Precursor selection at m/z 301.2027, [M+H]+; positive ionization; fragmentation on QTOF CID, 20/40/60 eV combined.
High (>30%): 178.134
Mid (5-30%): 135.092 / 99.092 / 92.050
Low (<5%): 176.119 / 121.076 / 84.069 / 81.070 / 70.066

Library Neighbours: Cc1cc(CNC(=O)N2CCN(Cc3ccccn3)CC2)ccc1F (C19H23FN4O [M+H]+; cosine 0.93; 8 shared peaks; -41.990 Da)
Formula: C17H24N4O
Fragments: 178.134 C10H16N3+; 135.092 C8H11N2+; 99.092 C5H11N2+
Groups: tertiary amine; urea; pyridine; piperazine
Smiles: C(=O)(NC1C=CCCC1)N1CCN(Cc2ccccn2)CC1
